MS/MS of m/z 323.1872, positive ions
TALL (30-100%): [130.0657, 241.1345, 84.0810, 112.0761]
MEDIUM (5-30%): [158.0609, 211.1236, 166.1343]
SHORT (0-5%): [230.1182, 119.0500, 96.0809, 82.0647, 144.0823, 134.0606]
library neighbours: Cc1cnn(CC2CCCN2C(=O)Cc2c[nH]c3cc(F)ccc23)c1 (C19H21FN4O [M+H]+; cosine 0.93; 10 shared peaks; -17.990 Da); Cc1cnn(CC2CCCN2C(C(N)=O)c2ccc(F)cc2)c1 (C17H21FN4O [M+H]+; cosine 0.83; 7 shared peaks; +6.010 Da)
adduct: [M+H]+
neutral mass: 322.1794
candidate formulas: C16H31FOS2 (-0.3 ppm), C19H22N4O (+1.7 ppm), C17H27N2O2P (-3.4 ppm), C9H23FN10S (-3.9 ppm), C12H19FN10 (+6.5 ppm); 25 CHNOPSFCl formulas within 10 ppm
formula: C19H22N4O
fragments: 241.1345 C15H17N2O+; 158.0609 C10H8NO+; 130.0657 C9H8N+; 112.0761 C6H10NO+; 84.0810 C5H10N+
smiles: Cc1cnn(CC2CCCN2C(=O)Cc2c[nH]c3ccccc23)c1
name: 2-(1H-indol-3-yl)-1-{2-[(4-methyl-1H-pyrazol-1-yl)methyl]pyrrolidin-1-yl}ethan-1-one
instrument: Bruker timsTOF Pro 2
collision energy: 40 eV
ccs: 176.0
